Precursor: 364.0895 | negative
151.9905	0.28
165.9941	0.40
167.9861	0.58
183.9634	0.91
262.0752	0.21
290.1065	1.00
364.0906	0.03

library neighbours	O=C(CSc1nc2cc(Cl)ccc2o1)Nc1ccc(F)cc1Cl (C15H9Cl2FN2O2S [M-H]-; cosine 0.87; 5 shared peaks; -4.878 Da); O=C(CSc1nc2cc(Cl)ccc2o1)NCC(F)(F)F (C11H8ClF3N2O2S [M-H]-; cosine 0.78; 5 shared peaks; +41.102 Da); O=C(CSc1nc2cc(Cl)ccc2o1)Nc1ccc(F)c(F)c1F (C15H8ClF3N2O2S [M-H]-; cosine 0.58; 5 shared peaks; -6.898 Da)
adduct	[M-H]-
candidate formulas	C17H20ClN3O2S (+0.8 ppm), C23H15N3S (-5.2 ppm), C17H19NO6S (+9.5 ppm); 116 CHNOPSFCl formulas within 10 ppm
formula	C17H20ClN3O2S
smiles	O=C(CSc1nc2cc(Cl)ccc2o1)NC1CCN(C2CC2)CC1
name	2-[(5-chloro-1,3-benzoxazol-2-yl)sulfanyl]-N-(1-cyclopropylpiperidin-4-yl)acetamide
instrument	Bruker timsTOF Pro 2
collision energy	20/40/60 eV combined
ccs	191.3
